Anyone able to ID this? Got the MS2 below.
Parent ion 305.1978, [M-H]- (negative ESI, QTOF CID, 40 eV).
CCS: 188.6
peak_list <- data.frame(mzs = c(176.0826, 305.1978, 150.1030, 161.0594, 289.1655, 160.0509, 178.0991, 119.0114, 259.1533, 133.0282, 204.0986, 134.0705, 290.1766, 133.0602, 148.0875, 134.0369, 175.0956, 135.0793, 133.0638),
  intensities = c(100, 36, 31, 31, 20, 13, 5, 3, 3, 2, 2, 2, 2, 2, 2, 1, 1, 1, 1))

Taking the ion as [M-H]-, the neutral mass is 305.1978 + 1.0073 = 306.2051 Da.
Mass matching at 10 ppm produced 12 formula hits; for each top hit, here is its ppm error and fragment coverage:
C11H27ClN8 +1.2 ppm, 74%
C16H26N4O2 -1.6 ppm, 98%
C14H25F3N4 +6.4 ppm, 96%
C14H31N2O3P -7.0 ppm, 74%
C12H22N10 +7.1 ppm, 96%
Peak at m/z 290.1766: consistent with C15H22N4O2- from C16H26N4O2, impossible for C12H22N10.
Fragment-based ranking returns C16H26N4O2; error = -1.6 ppm, RDBE = 6.
Consistent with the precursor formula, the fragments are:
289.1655 C15H21N4O2-, loss of CH4
178.0991 C9H12N3O-, loss of C7H13NO
176.0826 C9H10N3O-, loss of C7H15NO
160.0509 C8H6N3O-, loss of C8H19NO
150.1030 C8H12N3-, loss of C8H13NO2
ID: CCOC1CCN(C(=O)Nc2cnc(C(C)(C)C)nc2)CC1  FORMULA: C16H26N4O2
